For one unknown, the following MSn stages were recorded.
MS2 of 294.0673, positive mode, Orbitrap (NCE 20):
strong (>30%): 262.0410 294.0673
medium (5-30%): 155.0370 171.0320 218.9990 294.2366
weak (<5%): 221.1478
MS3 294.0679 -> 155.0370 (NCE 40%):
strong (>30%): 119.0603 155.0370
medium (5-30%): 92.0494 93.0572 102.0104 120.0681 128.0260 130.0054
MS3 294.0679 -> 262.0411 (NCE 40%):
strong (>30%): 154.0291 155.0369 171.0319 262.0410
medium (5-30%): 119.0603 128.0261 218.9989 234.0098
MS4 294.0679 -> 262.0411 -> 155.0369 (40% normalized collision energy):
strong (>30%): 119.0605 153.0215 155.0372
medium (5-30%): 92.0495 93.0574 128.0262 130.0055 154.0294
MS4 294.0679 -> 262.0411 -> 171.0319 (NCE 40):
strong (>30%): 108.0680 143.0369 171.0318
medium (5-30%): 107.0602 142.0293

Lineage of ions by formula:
C10H17ClN3O3S+ -(C3H9NO3S)-> C7H8ClN2+
C10H17ClN3O3S+ -(CH4O)-> C9H13ClN3O2S+ -(C2H5NO2S)-> C7H8ClN2+
ADDUCT: [M+H]+
FORMULA: C10H16ClN3O3S
SMILES: Clc1cc(S(=O)(=O)NCCOC)cnc1NCC
